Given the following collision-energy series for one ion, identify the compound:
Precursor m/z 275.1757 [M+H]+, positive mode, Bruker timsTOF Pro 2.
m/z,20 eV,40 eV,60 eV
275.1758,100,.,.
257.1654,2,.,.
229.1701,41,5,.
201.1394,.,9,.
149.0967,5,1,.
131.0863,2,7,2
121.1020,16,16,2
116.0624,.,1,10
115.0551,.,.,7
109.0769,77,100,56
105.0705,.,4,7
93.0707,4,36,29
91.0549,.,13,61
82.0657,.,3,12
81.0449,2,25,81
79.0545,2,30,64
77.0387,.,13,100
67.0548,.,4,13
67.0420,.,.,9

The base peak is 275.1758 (C16H23N2O2+) when the collision energy is low and 77.0387 (C6H5+) when it is high.
Peak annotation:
229.1701 C15H21N2+; 121.1020 C9H13+; 109.0769 C6H9N2+; 93.0707 C7H9+; 91.0549 C7H7+; 81.0449 C4H5N2+; 79.0545 C6H7+; 77.0387 C6H5+
Which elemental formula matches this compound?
C16H22N2O2
Compound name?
6-(4-cyclopropyl-1H-pyrazol-1-yl)spiro[3.5]nonane-6-carboxylic acid
In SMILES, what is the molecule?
c1nn(C2(C(=O)O)CCCC3(CCC3)C2)cc1C1CC1
